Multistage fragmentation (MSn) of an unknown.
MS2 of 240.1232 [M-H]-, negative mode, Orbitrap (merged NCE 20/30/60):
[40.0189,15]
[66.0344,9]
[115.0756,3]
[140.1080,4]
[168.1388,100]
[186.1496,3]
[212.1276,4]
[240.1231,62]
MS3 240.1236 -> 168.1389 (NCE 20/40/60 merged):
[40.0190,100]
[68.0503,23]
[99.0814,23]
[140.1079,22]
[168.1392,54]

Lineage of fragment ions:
C12H18NO4- -(C2O3)-> C10H18NO-
formula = C12H19NO4
smiles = CCC(C)(C)C(=O)C(=O)N1CCCC1C(=O)O
